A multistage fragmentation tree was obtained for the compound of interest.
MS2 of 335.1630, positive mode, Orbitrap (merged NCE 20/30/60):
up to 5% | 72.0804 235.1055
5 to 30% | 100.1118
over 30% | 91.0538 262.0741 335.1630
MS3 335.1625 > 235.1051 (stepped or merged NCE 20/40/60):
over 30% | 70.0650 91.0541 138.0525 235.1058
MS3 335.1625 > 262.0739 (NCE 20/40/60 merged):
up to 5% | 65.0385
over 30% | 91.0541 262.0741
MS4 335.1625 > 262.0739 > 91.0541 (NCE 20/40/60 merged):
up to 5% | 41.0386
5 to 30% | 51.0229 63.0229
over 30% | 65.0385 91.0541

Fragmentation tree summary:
C17H24ClN4O+ -(C4H11N)-> C13H13ClN3O+ -(C6H6ClN3O)-> C7H7+
1. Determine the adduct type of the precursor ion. [M+H]+
2. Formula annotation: C17H23ClN4O
3. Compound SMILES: CCN(CC)CCn1ncc(NCc2ccccc2)c(Cl)c1=O
